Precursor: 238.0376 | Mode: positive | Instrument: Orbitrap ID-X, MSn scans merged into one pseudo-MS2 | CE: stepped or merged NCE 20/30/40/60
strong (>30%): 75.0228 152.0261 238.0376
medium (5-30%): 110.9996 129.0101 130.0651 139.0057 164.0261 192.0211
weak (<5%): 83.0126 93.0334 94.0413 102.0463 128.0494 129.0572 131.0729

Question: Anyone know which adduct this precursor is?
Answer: [M+H]+
Question: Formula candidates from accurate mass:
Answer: C10H8ClN3O2 (-0.8 ppm), C7H12Cl2F3N (+1.8 ppm), C8H4FN5O3 (+2.1 ppm), C8H12FNO2S2 (+4.1 ppm), C6H9FN3O4P (-4.8 ppm); 10 CHNOPSFCl formulas within 5 ppm
Question: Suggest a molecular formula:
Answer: C10H8ClN3O2
Question: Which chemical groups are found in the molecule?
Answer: carboxylic acid; benzene ring; aryl chloride
Question: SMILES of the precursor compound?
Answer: Cc1c(C(=O)O)nnn1-c1ccccc1Cl
